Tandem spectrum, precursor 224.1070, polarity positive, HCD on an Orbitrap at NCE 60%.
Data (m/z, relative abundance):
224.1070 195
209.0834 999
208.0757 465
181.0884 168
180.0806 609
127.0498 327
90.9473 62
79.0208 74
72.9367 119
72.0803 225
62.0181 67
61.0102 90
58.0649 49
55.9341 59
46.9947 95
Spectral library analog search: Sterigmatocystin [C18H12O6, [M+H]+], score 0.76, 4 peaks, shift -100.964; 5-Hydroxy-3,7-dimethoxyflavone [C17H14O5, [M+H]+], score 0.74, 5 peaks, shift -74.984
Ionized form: [M+H-H2O]+
Give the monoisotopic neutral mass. 241.1103
Which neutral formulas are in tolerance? C15H15NO2 (0.0 ppm), C8H15N7S (-2.8 ppm), C10H16ClN5 (+3.6 ppm), C9H21Cl2N3 (-4.0 ppm), C12H16FNO3 (-4.7 ppm); 9 CHNOPSFCl formulas within 5 ppm
What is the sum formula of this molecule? C15H15NO2
Which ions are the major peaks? 209.0834 C14H11NO+; 208.0757 C14H10NO+; 181.0884 C13H11N+; 180.0806 C13H10N+
Q: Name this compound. mefenamic acid
Can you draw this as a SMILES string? c1cc(C)c(C)c(Nc2ccccc2C(=O)O)c1
